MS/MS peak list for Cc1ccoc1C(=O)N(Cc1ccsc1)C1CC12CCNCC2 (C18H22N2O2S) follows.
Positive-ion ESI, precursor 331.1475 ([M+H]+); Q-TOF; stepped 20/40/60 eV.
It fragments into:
<pre>
97.011; 100 C5H5S+
108.081; 10 C7H10N+
109.029; 15 C6H5O2+
110.097; 6 C7H12N+
153.103; 3 C8H13N2O+
206.102; 5 C12H16NS+
233.129; 2 C13H17N2O2+
234.059; 3 C12H12NO2S+
331.148; 68 C18H23N2O2S+
</pre>
